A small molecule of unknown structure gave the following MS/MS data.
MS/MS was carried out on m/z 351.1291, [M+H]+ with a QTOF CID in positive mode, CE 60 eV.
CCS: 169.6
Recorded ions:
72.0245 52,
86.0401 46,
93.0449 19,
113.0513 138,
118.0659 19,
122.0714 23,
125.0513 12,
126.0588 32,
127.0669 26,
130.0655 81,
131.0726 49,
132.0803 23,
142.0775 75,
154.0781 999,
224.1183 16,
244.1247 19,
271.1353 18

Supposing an [M+H]+ ion, M works out to 351.1291 - 1.0073 = 350.1218 Da.
Accurate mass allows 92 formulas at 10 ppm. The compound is C16H19FN4O2S (+1.6 ppm, 9 rings plus double bonds).
Interpreting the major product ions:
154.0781 C7H9FN3+, loss of C9H11NO2S
142.0775 C6H9FN3+, loss of C10H11NO2S
130.0655 C9H8N+, loss of C7H12FN3O2S
113.0513 C5H6FN2+, loss of C11H14N2O2S
Fragment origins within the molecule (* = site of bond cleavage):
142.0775 *N(*)c1nc(C)nc(C)c1F
All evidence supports C16H19FN4O2S with the connectivity Cc1nc(C)c(F)c(N2CCN(S(C)(=O)=O)c3ccccc3C2)n1.
